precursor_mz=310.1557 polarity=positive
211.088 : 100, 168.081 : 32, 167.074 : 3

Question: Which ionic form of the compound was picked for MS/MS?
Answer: [M+H]+
Question: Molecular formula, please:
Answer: C18H19N3O2
Question: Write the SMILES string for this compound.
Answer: O=C1NCCCC1C(=O)NCc1ccc(-c2cccnc2)cc1
Question: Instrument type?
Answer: Bruker timsTOF Pro 2
Question: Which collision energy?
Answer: 40 eV
Question: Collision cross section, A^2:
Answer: 187.9
